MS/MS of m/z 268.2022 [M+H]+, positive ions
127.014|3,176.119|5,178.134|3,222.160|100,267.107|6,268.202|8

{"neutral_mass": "267.1947", "formula": "C14H25N3O2", "precursor_ion": "C14H26N3O2+", "fragments": "222.160 C12H20N3O+, 176.119 C10H14N3+", "smiles": "CCOC(CN1CCCC(c2ccn[nH]2)C1)OCC", "instrument": "Bruker timsTOF Pro 2", "collision_energy": "20 eV", "ccs": "159.1"}
